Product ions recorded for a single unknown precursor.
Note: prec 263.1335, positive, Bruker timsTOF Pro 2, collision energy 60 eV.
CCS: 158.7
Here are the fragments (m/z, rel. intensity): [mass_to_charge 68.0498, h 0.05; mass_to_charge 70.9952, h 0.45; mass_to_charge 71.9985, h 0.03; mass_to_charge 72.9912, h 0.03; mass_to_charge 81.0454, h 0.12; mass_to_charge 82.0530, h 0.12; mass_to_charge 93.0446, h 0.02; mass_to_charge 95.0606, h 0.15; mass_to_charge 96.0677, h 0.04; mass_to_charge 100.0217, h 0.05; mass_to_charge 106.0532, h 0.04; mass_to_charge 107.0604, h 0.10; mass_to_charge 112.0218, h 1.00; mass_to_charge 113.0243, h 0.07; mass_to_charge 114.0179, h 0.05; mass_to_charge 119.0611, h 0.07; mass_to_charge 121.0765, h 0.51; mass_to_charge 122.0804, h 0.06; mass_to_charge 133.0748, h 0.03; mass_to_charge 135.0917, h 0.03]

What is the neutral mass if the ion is [M+H]+? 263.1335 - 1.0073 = 262.1262 Da.
10 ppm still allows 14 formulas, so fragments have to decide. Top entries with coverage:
C10H19FN4OS -0.5 ppm, 91%
C12H23ClN2S -3.1 ppm, 66%
C13H18N4S +3.8 ppm, 92%
C10H16F2N4O2 +8.0 ppm, 45%
C10H22N4S2 -9.0 ppm, 66%
Rather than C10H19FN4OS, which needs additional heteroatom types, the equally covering C13H18N4S is selected (+3.8 ppm, RDBE 7).
Fragments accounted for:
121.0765 C7H9N2+, loss of C6H10N2S
112.0218 C5H6NS+, loss of C8H13N3
95.0606 C5H7N2+, loss of C8H12N2S
82.0530 C4H6N2+, loss of C9H13N2S
81.0454 C4H5N2+, loss of C9H14N2S
Substructures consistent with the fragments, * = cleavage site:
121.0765 *C1CCc2nccn2C1
112.0218 *Cc1cnc(C)s1
The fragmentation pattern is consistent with Cc1ncc(CNCC2CCc3nccn3C2)s1, formula C13H18N4S.
